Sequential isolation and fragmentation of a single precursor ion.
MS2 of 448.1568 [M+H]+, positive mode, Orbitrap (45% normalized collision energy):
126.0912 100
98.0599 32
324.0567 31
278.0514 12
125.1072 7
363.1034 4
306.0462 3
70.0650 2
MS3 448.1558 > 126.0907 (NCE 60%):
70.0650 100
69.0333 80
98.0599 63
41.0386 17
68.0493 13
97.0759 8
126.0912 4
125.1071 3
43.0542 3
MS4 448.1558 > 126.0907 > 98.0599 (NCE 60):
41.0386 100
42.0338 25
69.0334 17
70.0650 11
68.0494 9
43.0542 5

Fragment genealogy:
C21H27ClN5O2S+ -(C14H15ClN4OS)-> C7H12NO+ -(C2H4)-> C5H8NO+
FORMULA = C21H26ClN5O2S
SMILES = C(CCN1CCCC1=O)NC(=O)c1csc(N2CCN(c3ccc(Cl)cc3)CC2)n1
